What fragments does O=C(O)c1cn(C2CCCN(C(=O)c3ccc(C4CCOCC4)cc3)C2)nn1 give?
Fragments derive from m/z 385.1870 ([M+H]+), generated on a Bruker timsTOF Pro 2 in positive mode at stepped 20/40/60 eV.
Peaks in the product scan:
**30-100%** 189.0918
**5-30%** 272.1649 / 313.1908 / 91.0548
**0-5%** 105.0703 / 341.1979 / 117.0704 / 128.0629 / 385.1862 / 105.0340 / 115.0551 / 133.0655
